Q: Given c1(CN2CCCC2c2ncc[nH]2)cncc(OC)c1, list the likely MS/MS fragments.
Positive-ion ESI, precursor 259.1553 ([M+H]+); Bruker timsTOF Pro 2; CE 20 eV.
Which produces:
over 30% at m/z 191.119.
5 to 30% at m/z 122.061.
up to 5% at m/z 124.076.
